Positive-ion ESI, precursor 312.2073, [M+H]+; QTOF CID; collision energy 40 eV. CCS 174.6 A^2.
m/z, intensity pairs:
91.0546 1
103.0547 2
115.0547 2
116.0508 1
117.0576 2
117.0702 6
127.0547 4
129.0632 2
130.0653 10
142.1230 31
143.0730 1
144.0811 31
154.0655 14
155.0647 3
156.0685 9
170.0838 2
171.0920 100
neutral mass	311.1998
precursor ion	C19H26N3O+
fragments	171.0920 C11H11N2+; 156.0685 C10H8N2+; 154.0655 C11H8N+; 142.1230 C8H16NO+
formula	C19H25N3O
rdbe	9
groups	tertiary amine; benzene ring; pyrrolidine; pyrazole
smiles	n1cc(CN2CCC3(CCCOC3)C2)c(-c2cccc(C)c2)[nH]1
name	2-{[5-(3-methylphenyl)-1H-pyrazol-4-yl]methyl}-7-oxa-2-azaspiro[4.5]decane
